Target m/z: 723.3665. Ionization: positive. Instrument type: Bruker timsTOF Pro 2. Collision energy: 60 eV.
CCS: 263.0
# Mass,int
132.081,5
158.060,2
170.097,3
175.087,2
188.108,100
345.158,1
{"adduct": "[2M+H]+", "formula": "C22H23N3O2", "fragments": "188.108 C12H14NO+; 132.081 C9H10N+", "smiles": "Cc1ccc2[nH]c(C(=O)NC(C)c3cccc(N4CCCC4=O)c3)cc2c1"}
